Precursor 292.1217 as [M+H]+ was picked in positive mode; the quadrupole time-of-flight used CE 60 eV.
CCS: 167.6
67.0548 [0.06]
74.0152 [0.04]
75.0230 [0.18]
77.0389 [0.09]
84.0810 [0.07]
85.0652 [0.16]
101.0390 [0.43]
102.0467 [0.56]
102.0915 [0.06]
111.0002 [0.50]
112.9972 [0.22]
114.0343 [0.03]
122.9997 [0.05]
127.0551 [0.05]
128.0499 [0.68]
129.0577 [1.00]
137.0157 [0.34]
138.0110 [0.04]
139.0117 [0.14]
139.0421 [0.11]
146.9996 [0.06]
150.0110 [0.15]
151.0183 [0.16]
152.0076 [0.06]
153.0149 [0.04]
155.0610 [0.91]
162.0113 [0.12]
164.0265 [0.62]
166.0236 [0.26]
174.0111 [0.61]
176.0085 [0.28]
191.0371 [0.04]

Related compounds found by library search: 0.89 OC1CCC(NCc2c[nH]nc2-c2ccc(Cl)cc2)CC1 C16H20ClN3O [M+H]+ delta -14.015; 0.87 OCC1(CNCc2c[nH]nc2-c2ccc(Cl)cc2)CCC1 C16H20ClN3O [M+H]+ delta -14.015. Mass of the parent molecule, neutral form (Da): 291.1138. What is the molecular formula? C15H18ClN3O. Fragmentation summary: 174.0111 C10H5ClN+; 155.0610 C10H7N2+; 128.0499 C9H6N+; 111.0002 C6H4Cl+; 75.0230 C6H3+. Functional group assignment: secondary amine; benzene ring; pyrazole; aryl chloride. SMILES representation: c1cc(-c2n[nH]cc2CNCC2CCCO2)ccc1Cl.
